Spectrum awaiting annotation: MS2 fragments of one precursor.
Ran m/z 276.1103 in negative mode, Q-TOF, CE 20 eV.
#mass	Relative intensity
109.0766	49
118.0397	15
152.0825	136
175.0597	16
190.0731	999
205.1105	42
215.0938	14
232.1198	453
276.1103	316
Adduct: [M-H]-
Neutral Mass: 277.1175
Formula: C12H15N5O3
Rdbe: 8
Name: 2-{4-[1-(propan-2-yl)-1H-pyrazole-3-amido]-1H-pyrazol-1-yl}acetic acid
Smiles: CC(C)n1ccc(C(=O)Nc2cnn(CC(=O)O)c2)n1
